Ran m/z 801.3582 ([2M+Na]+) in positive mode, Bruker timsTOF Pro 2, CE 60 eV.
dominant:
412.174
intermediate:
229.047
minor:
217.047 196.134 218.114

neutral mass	389.1838
formula	C21H27NO6
smiles	COc1c(C)c2c(c(O)c1CC=C(C)CCC(=O)N1CCOCC1)C(=O)OC2
